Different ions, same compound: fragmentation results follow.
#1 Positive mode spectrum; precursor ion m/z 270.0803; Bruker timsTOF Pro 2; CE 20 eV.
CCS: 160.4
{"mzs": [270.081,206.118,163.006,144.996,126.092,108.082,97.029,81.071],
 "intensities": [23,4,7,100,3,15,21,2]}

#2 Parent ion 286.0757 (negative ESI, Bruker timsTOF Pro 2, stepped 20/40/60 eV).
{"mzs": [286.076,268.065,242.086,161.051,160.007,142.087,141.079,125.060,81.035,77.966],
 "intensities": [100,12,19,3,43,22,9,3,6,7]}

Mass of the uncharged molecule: 287.0836 from 270.0803 as [M+H-H2O]+; 287.0830 from 286.0757 as [M-H]-.
Q: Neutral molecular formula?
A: C12H17NO5S
Q: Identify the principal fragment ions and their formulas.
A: from the [M-H]- precursor, 268.065 C12H14NO4S-; 242.086 C11H16NO3S-; 160.007 C5H6NO3S-; 142.087 C7H12NO2-; 141.079 C7H11NO2-
Q: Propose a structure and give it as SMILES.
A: Cc1ccc(S(=O)(=O)NC2CCC(CC(=O)O)C2)o1
